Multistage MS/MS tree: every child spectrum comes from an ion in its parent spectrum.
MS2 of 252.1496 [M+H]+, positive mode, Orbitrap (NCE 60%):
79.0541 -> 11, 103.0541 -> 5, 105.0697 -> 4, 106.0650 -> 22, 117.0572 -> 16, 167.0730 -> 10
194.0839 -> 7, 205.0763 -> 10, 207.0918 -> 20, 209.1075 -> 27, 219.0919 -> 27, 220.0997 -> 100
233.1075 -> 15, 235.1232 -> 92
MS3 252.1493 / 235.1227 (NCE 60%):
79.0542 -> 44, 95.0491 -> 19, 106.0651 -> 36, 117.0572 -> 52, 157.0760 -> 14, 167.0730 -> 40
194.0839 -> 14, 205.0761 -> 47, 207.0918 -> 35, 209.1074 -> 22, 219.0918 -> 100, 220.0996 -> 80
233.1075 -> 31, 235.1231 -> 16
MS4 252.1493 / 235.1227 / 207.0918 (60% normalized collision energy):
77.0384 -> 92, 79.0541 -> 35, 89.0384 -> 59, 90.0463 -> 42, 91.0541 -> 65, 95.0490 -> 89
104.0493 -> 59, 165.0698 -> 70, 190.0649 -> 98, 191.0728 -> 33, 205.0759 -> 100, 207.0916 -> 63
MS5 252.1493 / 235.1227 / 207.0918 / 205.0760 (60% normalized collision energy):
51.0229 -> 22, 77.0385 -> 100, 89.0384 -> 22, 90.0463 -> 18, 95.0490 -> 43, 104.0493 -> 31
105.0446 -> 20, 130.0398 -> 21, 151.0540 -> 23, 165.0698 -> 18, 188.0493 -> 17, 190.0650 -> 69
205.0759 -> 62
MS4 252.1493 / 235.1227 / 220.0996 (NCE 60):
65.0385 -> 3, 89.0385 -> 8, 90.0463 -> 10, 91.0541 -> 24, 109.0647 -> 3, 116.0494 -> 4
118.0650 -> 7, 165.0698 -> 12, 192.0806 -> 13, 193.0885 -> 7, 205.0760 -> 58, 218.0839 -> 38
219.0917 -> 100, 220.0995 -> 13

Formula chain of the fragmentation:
C16H18N3+, minus H3N gives C16H15N2+, minus C2H4 gives C14H11N2+, minus H2 gives C14H9N2+
C16H18N3+, minus H3N gives C16H15N2+, minus CH3 gives C15H12N2+
formula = C16H17N3
smiles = Cc1cccc2nc(C(C)N)n(-c3ccccc3)c12
name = (R)-1-(7-METHYL-1-PHENYL-1H-BENZO[D]IMIDAZOL-2-YL)ETHANAMINE
